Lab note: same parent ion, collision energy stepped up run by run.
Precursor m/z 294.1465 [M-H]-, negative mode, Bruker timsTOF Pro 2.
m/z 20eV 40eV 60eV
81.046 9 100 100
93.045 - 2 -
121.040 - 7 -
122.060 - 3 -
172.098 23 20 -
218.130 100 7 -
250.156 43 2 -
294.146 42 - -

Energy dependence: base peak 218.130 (C12H16N3O-) at low CE -> 81.046 (C4H5N2-) at high CE.
Fragments	250.156 C13H20N3O2-; 218.130 C12H16N3O-; 172.098 C8H14NO3-; 81.046 C4H5N2-
Formula	C14H21N3O4
Smiles	C1CN(C(=O)Cn2cc(C)cn2)CC(COC)(C(=O)O)C1
